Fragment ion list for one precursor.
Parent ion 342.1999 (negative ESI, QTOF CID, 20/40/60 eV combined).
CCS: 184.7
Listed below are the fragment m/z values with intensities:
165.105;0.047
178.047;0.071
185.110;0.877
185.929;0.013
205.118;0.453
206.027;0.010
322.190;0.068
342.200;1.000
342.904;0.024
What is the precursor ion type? [M-H]-
Mass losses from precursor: FH (hydrogen fluoride) to 322.190
Give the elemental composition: C17H27F2N3O2
Translate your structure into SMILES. CC(NC(=O)NC1CC(=O)N2CCCCC12)C1CCC(F)(F)CC1
